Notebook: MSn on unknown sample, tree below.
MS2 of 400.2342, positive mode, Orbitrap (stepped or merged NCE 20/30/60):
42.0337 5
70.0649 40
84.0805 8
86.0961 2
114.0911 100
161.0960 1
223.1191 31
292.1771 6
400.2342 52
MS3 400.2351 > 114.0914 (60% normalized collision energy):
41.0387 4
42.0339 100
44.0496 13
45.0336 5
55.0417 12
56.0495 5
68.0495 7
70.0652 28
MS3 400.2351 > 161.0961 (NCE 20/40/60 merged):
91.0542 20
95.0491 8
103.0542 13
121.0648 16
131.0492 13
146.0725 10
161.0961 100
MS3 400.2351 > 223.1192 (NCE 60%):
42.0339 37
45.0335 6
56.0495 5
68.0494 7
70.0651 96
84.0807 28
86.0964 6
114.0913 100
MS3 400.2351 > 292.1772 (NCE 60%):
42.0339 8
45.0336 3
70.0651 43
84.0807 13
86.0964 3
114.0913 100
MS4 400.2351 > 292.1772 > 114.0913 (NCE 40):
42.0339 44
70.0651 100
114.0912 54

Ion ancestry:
C21H30N5O3+ -(C15H18N4O2)-> C6H12NO+
C21H30N5O3+ -(C10H17N5O2)-> C11H13O+
C21H30N5O3+ -(C11H15NO)-> C10H15N4O2+
C21H30N5O3+ -(C7H8O)-> C14H22N5O2+ -(C8H10N4O)-> C6H12NO+
1. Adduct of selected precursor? [M+H]+
2. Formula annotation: C21H29N5O3
3. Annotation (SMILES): COc1ccc(C2CCCN2C(=O)Nc2cnn(CCN3CCOCC3)c2)cc1
